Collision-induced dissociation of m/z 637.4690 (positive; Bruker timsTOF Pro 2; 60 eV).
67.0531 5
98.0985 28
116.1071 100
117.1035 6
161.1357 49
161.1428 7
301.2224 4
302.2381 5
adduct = [2M+H]+
formula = C19H30N2O2
smiles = CCC(C)(C)c1ccc(CNC(=O)N(C)CC2CC(O)C2)cc1
name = 3-[(3-hydroxycyclobutyl)methyl]-3-methyl-1-{[4-(2-methylbutan-2-yl)phenyl]methyl}urea
